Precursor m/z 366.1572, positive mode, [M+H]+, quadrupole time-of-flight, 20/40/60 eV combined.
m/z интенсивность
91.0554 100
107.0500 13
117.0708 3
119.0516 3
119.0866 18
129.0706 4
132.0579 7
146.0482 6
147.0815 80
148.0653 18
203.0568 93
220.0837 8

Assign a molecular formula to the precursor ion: C19H20N5O3+
Which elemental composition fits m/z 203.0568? C9H7N4O2+
Formula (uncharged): C19H19N5O3
Which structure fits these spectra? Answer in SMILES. C=CCOc1ccccc1CNC(=O)c1cnn(-c2ccc(=O)[nH]n2)c1C
Library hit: 5-methyl-1-(6-oxo-1,6-dihydropyridazin-3-yl)-N-{[2-(prop-2-en-1-yloxy)phenyl]methyl}-1H-pyrazole-4-carboxamide
